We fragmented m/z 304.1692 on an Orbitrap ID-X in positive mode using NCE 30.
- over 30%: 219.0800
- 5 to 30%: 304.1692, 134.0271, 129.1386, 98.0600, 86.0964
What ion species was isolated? [M+H]+
What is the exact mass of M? 303.1617
Fragment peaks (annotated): 219.0800 C8H15N2O3S+, 134.0271 C4H8NO2S+, 129.1386 C7H17N2+, 98.0600 C5H8NO+, 86.0964 C5H12N+
Which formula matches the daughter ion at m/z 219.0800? C8H15N2O3S+
Which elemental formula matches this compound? C13H25N3O3S
Hydrogen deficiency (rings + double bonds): 3
Molecular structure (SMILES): CN1CCN(C(=O)CCN2CCCS2(=O)=O)C(C)(C)C1
